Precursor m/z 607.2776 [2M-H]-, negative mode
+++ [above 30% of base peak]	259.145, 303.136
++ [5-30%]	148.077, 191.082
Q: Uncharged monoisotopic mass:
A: 304.1423
Q: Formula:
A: C16H20N2O4
Q: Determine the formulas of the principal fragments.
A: 303.136 C16H19N2O4-, 259.145 C15H19N2O2-, 148.077 C9H10NO-
Q: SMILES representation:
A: CC(=O)NCc1ccc(C(=O)N2CCC(C)(C(=O)O)C2)cc1
Q: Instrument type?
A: Bruker timsTOF Pro 2
Q: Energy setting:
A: stepped 20/40/60 eV
Q: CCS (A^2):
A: 237.2
